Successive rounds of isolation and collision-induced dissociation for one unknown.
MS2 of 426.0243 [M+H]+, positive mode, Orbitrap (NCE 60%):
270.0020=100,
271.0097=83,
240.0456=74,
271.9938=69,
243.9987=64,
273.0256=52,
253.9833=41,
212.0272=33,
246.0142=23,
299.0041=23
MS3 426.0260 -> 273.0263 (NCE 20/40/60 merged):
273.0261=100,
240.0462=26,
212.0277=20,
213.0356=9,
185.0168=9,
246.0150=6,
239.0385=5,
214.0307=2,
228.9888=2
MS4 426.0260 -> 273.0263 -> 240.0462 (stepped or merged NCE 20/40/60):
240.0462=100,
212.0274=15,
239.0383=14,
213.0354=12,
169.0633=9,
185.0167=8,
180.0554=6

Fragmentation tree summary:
C19H13ClN5OS2+ -(C7H4ClNO)-> C12H9N4S2+ -(HS)-> C12H8N4S+
Determine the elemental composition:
C19H12ClN5OS2
Structure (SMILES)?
N#Cc1c(N)nc2sc(C(=O)Nc3ccc(Cl)cc3)c(N)c2c1-c1cccs1
